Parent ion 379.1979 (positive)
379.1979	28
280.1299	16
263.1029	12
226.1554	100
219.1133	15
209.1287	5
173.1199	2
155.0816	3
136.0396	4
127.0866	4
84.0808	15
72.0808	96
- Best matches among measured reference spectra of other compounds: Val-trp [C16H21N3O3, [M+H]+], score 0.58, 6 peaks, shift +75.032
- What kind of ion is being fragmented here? [M+H]+
- Formula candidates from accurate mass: C18H26N4O5 (+0.8 ppm), C20H33Cl2FO (+3.6 ppm), C17H31ClN2O5 (-4.0 ppm); 33 CHNOPSFCl formulas within 5 ppm
- State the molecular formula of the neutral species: C18H26N4O5
- For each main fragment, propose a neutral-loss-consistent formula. 280.1299 C13H18N3O4+, 226.1554 C11H20N3O2+, 72.0808 C4H10N+
- What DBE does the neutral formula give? 8
- What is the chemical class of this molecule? Organic acids and derivatives > Carboxylic acids and derivatives > Amino acids, peptides, and analogues
- Tentative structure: NC(CCCCNC(=O)OCc1ccc([N+](=O)[O-])cc1)C(=O)N1CCCC1
- Which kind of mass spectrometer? Orbitrap ID-X
- Which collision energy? NCE 20
